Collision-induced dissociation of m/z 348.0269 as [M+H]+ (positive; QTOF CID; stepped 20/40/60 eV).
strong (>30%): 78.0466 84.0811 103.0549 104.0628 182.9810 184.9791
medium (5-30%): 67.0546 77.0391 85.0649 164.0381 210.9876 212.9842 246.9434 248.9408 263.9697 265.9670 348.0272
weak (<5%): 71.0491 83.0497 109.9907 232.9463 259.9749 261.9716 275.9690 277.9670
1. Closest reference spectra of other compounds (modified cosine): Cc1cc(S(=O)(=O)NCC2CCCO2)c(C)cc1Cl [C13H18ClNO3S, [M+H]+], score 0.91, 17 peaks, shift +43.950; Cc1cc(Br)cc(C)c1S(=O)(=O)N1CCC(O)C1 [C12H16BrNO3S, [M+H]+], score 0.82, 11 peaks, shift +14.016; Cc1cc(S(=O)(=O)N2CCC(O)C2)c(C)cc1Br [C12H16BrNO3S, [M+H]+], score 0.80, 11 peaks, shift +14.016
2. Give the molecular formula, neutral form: C13H18BrNO3S
3. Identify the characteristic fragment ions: 77.0391 = phenyl
4. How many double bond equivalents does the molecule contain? 5
5. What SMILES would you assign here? Cc1cc(S(=O)(=O)NCC2CCCO2)c(C)cc1Br
